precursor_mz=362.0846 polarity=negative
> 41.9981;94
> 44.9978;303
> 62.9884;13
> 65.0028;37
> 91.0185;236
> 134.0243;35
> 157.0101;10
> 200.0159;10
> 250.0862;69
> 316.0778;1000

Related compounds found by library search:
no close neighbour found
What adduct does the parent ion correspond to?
[M+HCOO]-
Neutral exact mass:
317.0863
Formula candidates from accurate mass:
C11H21ClFNO4S (0.0 ppm), C17H13F2NO3 (+0.1 ppm), C8H15F3N5O3P (-0.2 ppm), C10H21FNO5PS (+0.6 ppm), C11H15N3O8 (+1.5 ppm); 31 CHNOPSFCl formulas within 5 ppm
Which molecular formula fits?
C17H13F2NO3
Q: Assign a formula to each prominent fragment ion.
316.0778 C17H12F2NO3-; 250.0862 C16H12NO2-; 134.0243 C7H4NO2-; 91.0185 C6H3O-; 65.0028 C4HO-; 44.9978 CHO2-; 41.9981 CNO-
Which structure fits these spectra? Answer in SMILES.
O=C(NC1Cc2ccccc2C1)c1ccc2c(c1)OC(F)(F)O2
MS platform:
Orbitrap ID-X
Energy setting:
merged NCE 15/20/60
